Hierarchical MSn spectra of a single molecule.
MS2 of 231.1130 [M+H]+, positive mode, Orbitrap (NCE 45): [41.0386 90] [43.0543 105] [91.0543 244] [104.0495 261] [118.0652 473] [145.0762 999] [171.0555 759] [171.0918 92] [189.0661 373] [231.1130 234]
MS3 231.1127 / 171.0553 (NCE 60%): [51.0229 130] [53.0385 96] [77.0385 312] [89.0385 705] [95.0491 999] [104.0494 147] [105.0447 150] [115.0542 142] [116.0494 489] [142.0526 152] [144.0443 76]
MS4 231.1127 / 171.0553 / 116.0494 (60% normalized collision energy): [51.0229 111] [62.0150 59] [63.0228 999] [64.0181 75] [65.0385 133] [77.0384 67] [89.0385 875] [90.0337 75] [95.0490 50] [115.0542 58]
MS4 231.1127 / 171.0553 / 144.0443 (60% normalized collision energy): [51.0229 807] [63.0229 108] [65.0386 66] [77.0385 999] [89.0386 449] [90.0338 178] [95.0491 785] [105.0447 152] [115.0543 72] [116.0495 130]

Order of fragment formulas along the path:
C13H15N2O2+, minus C3H8O gives C10H7N2O+, minus C2HNO gives C8H6N+
C13H15N2O2+, minus C3H8O gives C10H7N2O+, minus CHN gives C9H6NO+
FORMULA	C13H14N2O2
SMILES	CC(C)c1c(C(=O)O)cnn1-c1ccccc1
